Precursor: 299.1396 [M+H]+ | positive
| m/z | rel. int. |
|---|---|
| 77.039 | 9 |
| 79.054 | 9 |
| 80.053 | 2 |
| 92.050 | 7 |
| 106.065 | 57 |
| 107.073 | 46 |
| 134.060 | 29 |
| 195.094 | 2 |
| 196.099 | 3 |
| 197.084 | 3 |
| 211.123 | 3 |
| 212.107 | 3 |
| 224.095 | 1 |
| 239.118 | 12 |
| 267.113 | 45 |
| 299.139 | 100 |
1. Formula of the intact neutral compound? C17H18N2O3
2. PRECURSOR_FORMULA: C17H19N2O3+
3. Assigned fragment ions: 267.113 C16H15N2O2+; 107.073 C7H9N+; 106.065 C7H8N+
4. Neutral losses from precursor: CH4O (methanol) to 267.113
5. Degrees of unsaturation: 10
6. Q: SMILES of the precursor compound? COC(=O)c1cc(NC(=O)Cc2ccc(C)nc2)ccc1C
7. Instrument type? Bruker timsTOF Pro 2
8. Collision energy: stepped 20/40/60 eV
9. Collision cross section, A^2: 169.2
